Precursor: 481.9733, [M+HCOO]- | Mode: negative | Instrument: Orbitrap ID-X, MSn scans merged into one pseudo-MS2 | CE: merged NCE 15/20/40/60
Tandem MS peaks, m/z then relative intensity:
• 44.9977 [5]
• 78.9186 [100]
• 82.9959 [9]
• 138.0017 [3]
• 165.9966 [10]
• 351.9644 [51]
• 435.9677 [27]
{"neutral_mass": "436.9755", "formula": "C18H16BrNO3S2", "precursor_ion": "C19H17BrNO5S2-", "diagnostic_ions": "78.9186 = bromide", "smiles": "COc1ccc(Br)c(C(=O)NCC(O)(c2ccsc2)c2cccs2)c1"}
